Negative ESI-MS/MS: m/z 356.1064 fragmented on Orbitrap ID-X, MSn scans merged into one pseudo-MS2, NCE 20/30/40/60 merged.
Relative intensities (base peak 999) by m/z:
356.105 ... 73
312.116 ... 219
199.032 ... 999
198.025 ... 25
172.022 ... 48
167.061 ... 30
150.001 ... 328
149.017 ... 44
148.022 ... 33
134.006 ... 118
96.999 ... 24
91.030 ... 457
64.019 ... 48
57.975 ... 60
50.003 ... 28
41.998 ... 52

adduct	[M-H]-
neutral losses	CO2 (carbon dioxide) to 312.116
formula	C18H19N3O3S
groups	carboxylic acid; amide; benzene ring; thiazole
smiles	CCC(C)C(NC(=O)c1ccc2nc(-n3cccc3)sc2c1)C(=O)O
